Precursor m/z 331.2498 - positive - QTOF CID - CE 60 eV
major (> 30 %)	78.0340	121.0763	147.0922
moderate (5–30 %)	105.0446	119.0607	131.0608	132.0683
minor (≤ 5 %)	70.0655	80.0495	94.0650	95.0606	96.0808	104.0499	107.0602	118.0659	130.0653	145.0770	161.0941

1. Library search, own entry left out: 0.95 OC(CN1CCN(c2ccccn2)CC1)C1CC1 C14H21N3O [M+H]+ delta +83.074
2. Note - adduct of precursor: [M+H]+
3. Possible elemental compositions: C19H30N4O (+1.7 ppm), C16H31FN4O2 (-1.8 ppm), C14H30F4N4 (+5.6 ppm), C18H34O5 (+5.8 ppm); 11 CHNOPSFCl formulas within 10 ppm
4. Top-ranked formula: C19H30N4O
5. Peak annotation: 147.0922 C9H11N2+; 132.0683 C8H8N2+; 131.0608 C8H7N2+; 121.0763 C7H9N2+; 119.0607 C7H7N2+; 105.0446 C6H5N2+; 94.0650 C6H8N+; 78.0340 C5H4N+
6. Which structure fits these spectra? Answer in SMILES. CC1CCC(NC(=O)C(C)N2CCN(c3ccccn3)CC2)CC1
